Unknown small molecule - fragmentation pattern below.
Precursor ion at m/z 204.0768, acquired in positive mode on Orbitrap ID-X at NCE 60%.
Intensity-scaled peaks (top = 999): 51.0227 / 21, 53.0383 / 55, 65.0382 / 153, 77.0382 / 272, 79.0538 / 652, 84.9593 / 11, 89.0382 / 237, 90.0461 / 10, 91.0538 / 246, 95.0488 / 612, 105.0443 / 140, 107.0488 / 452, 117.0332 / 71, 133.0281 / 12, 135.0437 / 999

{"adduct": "[M+H]+", "fragments": "135.0437 C8H7O2+; 107.0488 C7H7O+; 95.0488 C6H7O+; 79.0538 C6H7+; 77.0382 C6H5+", "formula": "C10H9N3O2", "rdbe": "8", "smiles": "O=C(O)c1cccc(Cn2cncn2)c1"}
